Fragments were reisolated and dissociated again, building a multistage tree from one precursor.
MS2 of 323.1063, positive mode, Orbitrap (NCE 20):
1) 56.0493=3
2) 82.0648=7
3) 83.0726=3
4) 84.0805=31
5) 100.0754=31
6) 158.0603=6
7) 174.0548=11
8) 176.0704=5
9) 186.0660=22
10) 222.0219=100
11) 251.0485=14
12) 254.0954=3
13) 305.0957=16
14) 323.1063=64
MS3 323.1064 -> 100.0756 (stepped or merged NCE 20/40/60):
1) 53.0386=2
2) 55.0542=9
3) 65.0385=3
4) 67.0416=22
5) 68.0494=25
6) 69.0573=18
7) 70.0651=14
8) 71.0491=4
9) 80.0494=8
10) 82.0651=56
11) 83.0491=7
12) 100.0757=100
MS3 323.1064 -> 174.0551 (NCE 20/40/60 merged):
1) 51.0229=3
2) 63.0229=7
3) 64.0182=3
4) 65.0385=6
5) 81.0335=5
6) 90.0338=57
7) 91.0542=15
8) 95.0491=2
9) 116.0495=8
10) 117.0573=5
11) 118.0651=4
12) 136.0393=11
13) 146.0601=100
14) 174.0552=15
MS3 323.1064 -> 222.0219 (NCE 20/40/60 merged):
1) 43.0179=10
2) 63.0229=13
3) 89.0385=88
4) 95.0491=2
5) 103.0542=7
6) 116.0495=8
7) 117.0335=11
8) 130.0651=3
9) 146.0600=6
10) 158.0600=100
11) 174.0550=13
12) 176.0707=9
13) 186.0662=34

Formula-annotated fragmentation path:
C15H19N2O4S+ -(C10H9NO3S)-> C5H10NO+
C15H19N2O4S+ -(C5H11NO)-> C10H8NO3S+
Question: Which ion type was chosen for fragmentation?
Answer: [M+H]+
Question: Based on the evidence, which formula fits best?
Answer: C15H18N2O4S
Question: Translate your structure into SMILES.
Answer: Cc1nc(-c2ccc(S(=O)(=O)N3CCC(CO)C3)cc2)co1
